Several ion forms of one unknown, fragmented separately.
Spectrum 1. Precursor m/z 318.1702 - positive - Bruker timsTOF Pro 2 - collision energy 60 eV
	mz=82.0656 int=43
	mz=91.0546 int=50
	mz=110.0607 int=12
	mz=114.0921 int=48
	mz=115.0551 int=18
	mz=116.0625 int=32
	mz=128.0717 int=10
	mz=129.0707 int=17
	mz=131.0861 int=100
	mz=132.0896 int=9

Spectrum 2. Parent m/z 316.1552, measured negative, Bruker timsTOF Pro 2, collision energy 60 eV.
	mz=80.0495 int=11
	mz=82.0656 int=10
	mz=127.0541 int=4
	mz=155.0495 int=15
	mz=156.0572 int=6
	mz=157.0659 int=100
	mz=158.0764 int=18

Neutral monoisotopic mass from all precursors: 317.1629 from 318.1702 as [M+H]+, 317.1625 from 316.1552 as [M-H]-.
1. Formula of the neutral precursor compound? C18H23NO4
2. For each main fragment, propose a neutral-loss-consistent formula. from the [M-H]- precursor, 157.0659 C11H9O-, 156.0572 C11H8O-, 155.0495 C11H7O-, 82.0656 C5H8N-, 80.0495 C5H6N-
3. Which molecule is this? 1-[2-(2,3-dihydro-1H-inden-5-yl)acetyl]-2-(methoxymethyl)pyrrolidine-2-carboxylic acid
4. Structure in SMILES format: COCC1(C(=O)O)CCCN1C(=O)Cc1ccc2c(c1)CCC2
